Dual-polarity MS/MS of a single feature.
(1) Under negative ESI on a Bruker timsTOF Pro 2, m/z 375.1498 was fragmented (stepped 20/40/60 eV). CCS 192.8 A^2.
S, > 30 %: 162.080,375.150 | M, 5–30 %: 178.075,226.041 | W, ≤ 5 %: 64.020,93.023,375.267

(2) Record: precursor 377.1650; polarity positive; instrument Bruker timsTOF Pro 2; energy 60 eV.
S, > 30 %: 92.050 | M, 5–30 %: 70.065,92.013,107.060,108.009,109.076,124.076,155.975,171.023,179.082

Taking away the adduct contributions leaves 376.1571 from 375.1498 as [M-H]-; 376.1577 from 377.1650 as [M+H]+.
Neutral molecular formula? C18H24N4O3S. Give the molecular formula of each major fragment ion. from the [M+H]+ precursor, 155.975 C5H2NO3S+; 109.076 C6H9N2+; 107.060 C6H7N2+; 92.050 C6H6N+; 70.065 C4H8N+. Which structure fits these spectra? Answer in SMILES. O=S(=O)(c1c[nH]c(C(=O)N2CCCC2)c1)N(Cc1ccccn1)C(C)C.
